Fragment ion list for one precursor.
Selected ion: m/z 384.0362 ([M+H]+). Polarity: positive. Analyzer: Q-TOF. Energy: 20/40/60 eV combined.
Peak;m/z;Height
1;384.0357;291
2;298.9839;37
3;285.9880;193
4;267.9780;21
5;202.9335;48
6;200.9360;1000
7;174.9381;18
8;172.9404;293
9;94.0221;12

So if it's [M+H]+, the molecule itself is 384.0362 - 1.0073 = 383.0289 Da.
Allowing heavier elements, C15H15BrFN3O3 fits at +2.2 ppm (RDBE 9).
Fragment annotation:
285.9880 C11H10BrFNO2+, loss of C4H6N2O
200.9360 C7H3BrFO+, loss of C8H13N3O2
172.9404 C6H3BrF+, loss of C9H13N3O3
Q: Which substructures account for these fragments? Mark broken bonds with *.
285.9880 *C1CC(O)CN1C(=O)c1cc(F)cc(Br)c1
200.9360 *C(=O)c1cc(F)cc(Br)c1
172.9404 *c1cc(F)cc(Br)c1
Output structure CCc1nnc(C2CC(O)CN2C(=O)c2cc(F)cc(Br)c2)o1, formula C15H15BrFN3O3.
